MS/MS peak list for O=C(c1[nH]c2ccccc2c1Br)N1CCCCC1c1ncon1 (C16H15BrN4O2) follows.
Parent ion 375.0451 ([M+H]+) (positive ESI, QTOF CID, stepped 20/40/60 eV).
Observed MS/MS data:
intermediate:
166.950
dominant:
84.081,154.098,193.961,221.955
